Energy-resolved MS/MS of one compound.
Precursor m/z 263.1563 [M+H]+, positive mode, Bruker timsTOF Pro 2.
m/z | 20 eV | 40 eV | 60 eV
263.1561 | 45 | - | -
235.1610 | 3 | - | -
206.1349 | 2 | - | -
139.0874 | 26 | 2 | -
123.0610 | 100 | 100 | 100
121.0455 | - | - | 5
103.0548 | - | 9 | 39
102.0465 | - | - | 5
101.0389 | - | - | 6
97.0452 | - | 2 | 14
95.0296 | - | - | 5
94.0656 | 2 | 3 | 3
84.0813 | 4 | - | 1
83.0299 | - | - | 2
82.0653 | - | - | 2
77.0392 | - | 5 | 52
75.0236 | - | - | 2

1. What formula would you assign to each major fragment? 139.0874 C7H11N2O+; 123.0610 C8H8F+; 103.0548 C8H7+; 97.0452 C6H6F+
2. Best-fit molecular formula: C15H19FN2O
3. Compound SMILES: C(c1ccc(F)c(C)c1)N1CCCC12CCNC2=O
